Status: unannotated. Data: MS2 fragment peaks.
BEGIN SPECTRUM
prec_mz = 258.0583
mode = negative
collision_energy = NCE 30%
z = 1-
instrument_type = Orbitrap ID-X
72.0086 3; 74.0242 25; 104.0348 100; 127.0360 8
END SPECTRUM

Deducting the [M-H]- adduct from the precursor gives 258.0583 + 1.0073 = 259.0656 Da.
14 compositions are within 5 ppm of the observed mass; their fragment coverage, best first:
C11H11F2NO4 -0.1 ppm, 100%
C8H18ClNO4S +4.1 ppm, 100%
C6H17N3O4S2 -1.8 ppm, 94%
Rather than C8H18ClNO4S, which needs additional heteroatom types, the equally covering C11H11F2NO4 is selected (-0.1 ppm, RDBE 6).
Fragment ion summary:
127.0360 C7H5F2-, loss of C4H5NO4
104.0348 C3H6NO3-, loss of C8H4F2O
74.0242 C2H4NO2-, loss of C9H6F2O2; glycinate
Taken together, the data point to O=C(Cc1ccc(F)c(F)c1)NC(CO)C(=O)O (C11H11F2NO4).
